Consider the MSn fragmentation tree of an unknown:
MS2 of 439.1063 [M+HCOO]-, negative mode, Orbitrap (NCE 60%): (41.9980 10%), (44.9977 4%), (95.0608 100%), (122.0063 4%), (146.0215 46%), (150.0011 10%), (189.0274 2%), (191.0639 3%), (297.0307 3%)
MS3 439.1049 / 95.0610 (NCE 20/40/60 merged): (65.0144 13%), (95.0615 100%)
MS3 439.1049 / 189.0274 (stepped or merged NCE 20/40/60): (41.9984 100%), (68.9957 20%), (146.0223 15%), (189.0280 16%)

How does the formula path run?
C19H18F3N4O3S-, minus C14H11F3N2O3S gives C5H7N2-
Formula	C18H17F3N4OS
Smiles	Cc1cc(C)n(C(CNC(=O)c2ccc(C(F)(F)F)nc2)c2ccsc2)n1
